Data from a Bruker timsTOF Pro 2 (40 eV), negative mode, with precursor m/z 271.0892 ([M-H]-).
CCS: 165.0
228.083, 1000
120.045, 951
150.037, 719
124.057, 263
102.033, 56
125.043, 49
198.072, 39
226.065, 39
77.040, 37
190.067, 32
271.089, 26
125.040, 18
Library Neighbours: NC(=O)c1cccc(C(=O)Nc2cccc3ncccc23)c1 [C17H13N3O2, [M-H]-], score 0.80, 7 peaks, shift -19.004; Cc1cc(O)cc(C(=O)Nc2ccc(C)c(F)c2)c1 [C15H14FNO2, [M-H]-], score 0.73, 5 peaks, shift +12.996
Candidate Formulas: C15H13FN2O2 (+1.4 ppm), C8H21N2O4PS (+1.9 ppm), C10H14ClFN6 (+4.5 ppm), C10H13F5N2O (+6.1 ppm); 30 CHNOPSFCl formulas within 10 ppm
Formula: C15H13FN2O2
Precursor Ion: C15H12FN2O2-
Smiles: Cc1ccc(NC(=O)c2cccc(C(N)=O)c2)cc1F
